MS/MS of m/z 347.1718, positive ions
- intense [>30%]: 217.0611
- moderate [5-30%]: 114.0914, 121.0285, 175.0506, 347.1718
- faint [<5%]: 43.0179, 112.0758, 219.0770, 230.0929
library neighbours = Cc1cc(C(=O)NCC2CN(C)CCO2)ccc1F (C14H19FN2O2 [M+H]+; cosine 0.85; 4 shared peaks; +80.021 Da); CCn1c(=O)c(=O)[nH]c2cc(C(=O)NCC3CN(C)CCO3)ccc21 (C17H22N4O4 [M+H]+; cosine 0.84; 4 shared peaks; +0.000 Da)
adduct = [M+H]+
formula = C17H22N4O4
fragments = 217.0611 C11H9N2O3+, 175.0506 C9H7N2O2+, 121.0285 C7H5O2+, 114.0914 C6H12NO+
smiles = Cc1nc(COc2ccccc2C(=O)NCC2CN(C)CCO2)no1
instrument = Orbitrap ID-X
collision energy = NCE 30
